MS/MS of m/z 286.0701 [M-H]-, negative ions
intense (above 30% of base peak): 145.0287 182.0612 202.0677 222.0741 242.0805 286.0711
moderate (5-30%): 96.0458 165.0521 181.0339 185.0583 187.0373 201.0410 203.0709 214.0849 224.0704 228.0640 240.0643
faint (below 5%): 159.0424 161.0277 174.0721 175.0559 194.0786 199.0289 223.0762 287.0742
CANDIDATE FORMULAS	C13H12F3NO3 (+1.6 ppm), C10H19ClFNO3S (+5.4 ppm), C15H13NO5 (-7.0 ppm); 39 CHNOPSFCl formulas within 10 ppm
FORMULA	C13H12F3NO3
FRAGMENTS	242.0805 C12H11F3NO-, 224.0704 C12H9F3N-, 222.0741 C12H10F2NO-, 214.0849 C11H11F3N-, 202.0677 C12H9FNO-, 201.0410 C9H6F3NO-, 182.0612 C12H8NO-, 96.0458 C5H6NO-
GROUPS	carboxylic acid, amide, benzene ring, trifluoromethyl
SMILES	C=CCN(CC(=O)O)C(=O)c1cccc(C(F)(F)F)c1
INSTRUMENT	Bruker timsTOF Pro 2
COLLISION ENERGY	20 eV
CCS	162.9
